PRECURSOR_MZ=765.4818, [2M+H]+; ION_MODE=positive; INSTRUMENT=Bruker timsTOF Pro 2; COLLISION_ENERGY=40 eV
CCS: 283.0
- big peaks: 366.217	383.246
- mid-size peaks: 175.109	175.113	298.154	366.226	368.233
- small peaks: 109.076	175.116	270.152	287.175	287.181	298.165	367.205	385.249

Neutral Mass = 382.2369
Formula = C22H30N4O2
Fragments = 383.246 C22H31N4O2+; 366.217 C22H28N3O2+; 175.113 C12H15O+
Smiles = c1ccc(CNC2CCC(=O)NC2c2cnn(CC)c2)cc1OC1CCCC1
Name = (5R,6S)-5-({[3-(cyclopentyloxy)phenyl]methyl}amino)-6-(1-ethyl-1H-pyrazol-4-yl)piperidin-2-one
